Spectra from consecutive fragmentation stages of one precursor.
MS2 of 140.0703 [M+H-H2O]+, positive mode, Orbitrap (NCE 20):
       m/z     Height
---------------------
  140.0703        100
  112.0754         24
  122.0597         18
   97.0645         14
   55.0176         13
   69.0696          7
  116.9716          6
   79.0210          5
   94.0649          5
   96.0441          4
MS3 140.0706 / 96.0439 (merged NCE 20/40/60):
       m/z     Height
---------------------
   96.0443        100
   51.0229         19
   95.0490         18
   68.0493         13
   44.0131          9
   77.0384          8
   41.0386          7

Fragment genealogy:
C7H10NO2+, minus C2H4O gives C5H6NO+
Anyone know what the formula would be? C7H11NO3. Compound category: Organoheterocyclic compounds > Pyrrolidines. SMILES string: OC(=O)CCC1CCC(=O)N1.
